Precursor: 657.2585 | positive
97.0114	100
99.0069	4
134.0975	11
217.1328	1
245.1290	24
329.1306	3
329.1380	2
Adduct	[2M+H]+
Neutral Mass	328.1245
Formula	C18H20N2O2S
Smiles	O=C1CCC(C(=O)N(CCc2ccccc2)Cc2cccs2)N1
Instrument	Bruker timsTOF Pro 2
Collision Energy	40 eV
Ccs	245.7
